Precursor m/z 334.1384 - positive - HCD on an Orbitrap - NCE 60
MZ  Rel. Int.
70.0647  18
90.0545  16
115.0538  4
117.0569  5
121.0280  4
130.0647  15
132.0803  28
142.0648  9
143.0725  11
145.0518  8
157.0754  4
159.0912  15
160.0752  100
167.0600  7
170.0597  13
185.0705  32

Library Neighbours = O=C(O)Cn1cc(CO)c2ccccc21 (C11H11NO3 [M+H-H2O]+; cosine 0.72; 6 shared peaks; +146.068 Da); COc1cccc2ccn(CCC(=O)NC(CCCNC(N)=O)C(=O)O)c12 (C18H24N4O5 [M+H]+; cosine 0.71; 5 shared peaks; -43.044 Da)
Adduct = [M+H]+
Neutral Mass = 333.1325
Candidate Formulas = C14H18F3N3O3 (+3.3 ppm), C20H19N3S (+3.5 ppm), C16H19N3O5 (-4.0 ppm); 25 CHNOPSFCl formulas within 5 ppm
Formula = C16H19N3O5
Fragments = 185.0705 C11H9N2O+; 170.0597 C11H8NO+; 160.0752 C10H10NO+; 159.0912 C10H11N2+; 143.0725 C10H9N+; 132.0803 C9H10N+; 130.0647 C9H8N+; 90.0545 C3H8NO2+
Rdbe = 9
Groups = ester, methoxy, urea, benzene ring, indole
Smiles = COC(=O)CNC(=O)NC(Cc1c[nH]c2ccccc12)C(=O)OC
